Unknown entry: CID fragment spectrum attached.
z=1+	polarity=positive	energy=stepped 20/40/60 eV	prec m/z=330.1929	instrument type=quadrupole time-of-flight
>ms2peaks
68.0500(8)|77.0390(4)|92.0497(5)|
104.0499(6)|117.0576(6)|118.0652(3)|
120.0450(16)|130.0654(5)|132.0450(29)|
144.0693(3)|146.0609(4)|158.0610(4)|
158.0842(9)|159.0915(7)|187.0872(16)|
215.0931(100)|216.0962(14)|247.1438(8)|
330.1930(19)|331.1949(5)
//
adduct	[M+H]+
formula	C17H23N5O2
groups	amide; aniline nitrogen; benzene ring; morpholine
smiles	c1(CNc2ccc(C(=O)N3CC(C)OC(C)C3)cc2)cnnn1C
